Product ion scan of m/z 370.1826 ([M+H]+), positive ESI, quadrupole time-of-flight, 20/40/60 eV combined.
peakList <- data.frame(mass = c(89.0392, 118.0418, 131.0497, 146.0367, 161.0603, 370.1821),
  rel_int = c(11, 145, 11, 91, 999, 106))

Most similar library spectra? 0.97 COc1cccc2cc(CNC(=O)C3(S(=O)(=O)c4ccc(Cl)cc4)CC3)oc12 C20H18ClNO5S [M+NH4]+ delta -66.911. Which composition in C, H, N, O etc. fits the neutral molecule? C22H24FNO3. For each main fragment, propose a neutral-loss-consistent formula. 146.0367 C9H6O2+, 118.0418 C8H6O+. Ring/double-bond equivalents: 11. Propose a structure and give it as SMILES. COc1ccc2oc(CN3CCC(CO)(Cc4ccc(F)cc4)C3)cc2c1.
